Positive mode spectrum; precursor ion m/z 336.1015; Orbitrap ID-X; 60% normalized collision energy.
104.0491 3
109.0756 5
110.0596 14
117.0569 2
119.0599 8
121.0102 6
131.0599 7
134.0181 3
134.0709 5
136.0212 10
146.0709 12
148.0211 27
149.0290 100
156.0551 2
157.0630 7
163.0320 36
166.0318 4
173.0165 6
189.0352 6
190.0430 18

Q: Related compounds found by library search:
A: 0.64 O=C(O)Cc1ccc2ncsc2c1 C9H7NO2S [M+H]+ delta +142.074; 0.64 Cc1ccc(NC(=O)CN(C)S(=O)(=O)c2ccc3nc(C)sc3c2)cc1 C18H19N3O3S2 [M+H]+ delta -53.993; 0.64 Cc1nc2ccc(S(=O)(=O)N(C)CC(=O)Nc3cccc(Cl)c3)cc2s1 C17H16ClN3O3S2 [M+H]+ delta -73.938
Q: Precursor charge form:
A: [M+H]+
Q: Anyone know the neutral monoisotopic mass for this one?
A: 335.0953
Q: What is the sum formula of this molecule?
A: C16H13N7S
Q: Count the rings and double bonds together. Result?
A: 14
Q: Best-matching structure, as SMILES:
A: Cc1cccnc1Nc1nc(-c2cccc(-n3cnnn3)c2)cs1
